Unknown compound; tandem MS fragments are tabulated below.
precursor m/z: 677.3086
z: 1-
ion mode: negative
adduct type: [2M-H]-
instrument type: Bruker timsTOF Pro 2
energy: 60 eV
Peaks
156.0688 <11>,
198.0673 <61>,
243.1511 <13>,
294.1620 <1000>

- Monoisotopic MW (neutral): 339.1583
- Molecular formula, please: C19H21N3O3
- How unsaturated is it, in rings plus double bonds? 11
- Substructures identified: carboxylic acid, amide, benzene ring, pyrazole
- Resolved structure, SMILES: O=C(CC1=CCCCC1)NCc1cccc(-n2ccc(C(=O)O)n2)c1
